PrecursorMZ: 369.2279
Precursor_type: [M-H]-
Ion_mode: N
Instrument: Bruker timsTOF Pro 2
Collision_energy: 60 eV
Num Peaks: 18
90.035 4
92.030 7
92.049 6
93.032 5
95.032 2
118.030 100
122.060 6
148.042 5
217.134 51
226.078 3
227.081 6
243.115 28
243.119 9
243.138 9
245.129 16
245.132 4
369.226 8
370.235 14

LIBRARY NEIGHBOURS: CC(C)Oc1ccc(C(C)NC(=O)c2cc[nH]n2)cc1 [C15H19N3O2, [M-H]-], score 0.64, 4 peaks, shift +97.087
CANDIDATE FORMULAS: C14H35FN6S2 (+0.8 ppm), C18H34ClF3N2 (-2.9 ppm), C21H30N4O2 (-4.6 ppm), C18H33F3O4 (+5.6 ppm); 39 CHNOPSFCl formulas within 10 ppm
FORMULA: C21H30N4O2
FRAGMENTS: 243.115 C14H15N2O2-; 217.134 C13H17N2O-; 118.030 C7H4NO-
SMILES: CC1CCCCN1C(=O)c1ccc(NC(=O)N2CC3CCNCC3C2)cc1
NAME: rac-(3aR,7aR)-N-[4-(2-methylpiperidine-1-carbonyl)phenyl]-octahydro-1H-pyrrolo[3,4-c]pyridine-2-carboxamide
